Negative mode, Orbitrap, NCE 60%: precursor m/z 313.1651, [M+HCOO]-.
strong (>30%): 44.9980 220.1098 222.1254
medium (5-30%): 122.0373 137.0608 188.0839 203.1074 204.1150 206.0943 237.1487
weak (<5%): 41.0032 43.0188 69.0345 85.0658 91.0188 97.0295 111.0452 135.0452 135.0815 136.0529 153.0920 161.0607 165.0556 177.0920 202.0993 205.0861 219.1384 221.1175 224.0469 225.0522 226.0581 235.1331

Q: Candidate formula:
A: C15H24O4
Q: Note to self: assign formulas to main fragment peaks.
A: 237.1487 C14H21O3-, 222.1254 C13H18O3-, 220.1098 C13H16O3-, 206.0943 C12H14O3-, 204.1150 C13H16O2-, 188.0839 C12H12O2-, 137.0608 C8H9O2-, 122.0373 C7H6O2-
Q: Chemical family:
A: Carbonyl compounds
Q: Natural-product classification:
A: Terpenoids; Sesquiterpenoids
Q: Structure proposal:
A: CC1(C)CC(O)CC2(C)C1C(=O)C=C(C)C2(O)CO
Q: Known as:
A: Ustusol b
Q: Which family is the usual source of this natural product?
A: Trichocomaceae
